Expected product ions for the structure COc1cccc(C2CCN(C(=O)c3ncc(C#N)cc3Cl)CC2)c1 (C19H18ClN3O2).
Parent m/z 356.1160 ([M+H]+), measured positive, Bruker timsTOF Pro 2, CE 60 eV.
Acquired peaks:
```
[136.991, 100]
[109.980, 19]
[101.014, 9]
[155.002, 8]
[91.055, 4]
[121.065, 4]
[164.986, 3]
[145.065, 3]
[115.055, 3]
```
